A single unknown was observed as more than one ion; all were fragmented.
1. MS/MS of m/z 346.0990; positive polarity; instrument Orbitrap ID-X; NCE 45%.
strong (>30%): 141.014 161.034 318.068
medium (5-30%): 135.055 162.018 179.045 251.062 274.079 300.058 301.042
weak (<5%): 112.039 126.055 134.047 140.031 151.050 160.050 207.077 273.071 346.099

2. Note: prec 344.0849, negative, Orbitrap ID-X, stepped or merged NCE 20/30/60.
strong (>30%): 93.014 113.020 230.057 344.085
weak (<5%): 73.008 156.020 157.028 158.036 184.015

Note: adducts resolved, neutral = 345.0917 from 346.0990 as [M+H]+, 345.0922 from 344.0849 as [M-H]-.
formula	C17H13F2N3O3
fragments	from the [M+H]+ precursor, 318.068 C15H10F2N3O3+, 300.058 C15H8F2N3O2+, 161.034 C8H5N2O2+, 141.014 C7H3F2O+, 135.055 C7H7N2O+
smiles	CCOC(=O)c1cnn2ccc(NC(=O)c3c(F)cccc3F)cc12
